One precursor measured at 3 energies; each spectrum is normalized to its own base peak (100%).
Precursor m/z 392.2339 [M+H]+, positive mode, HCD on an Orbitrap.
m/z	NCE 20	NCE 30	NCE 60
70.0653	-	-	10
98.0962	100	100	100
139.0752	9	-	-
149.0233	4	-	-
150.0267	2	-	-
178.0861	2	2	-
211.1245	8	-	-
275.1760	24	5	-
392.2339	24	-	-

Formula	C24H29N3O2
Smiles	c1(C(CNC(=O)C2CCCCN2C)c2ccc(OC)cc2)c[nH]c2ccccc12
